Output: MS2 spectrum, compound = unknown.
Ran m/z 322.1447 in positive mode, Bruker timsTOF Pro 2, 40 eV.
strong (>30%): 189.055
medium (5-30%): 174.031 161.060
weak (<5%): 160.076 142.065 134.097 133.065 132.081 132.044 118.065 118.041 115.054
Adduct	[M+H]+
Formula	C20H19NO3
Smiles	COc1ccc2oc(C)c(C(=O)N3c4ccccc4CC3C)c2c1
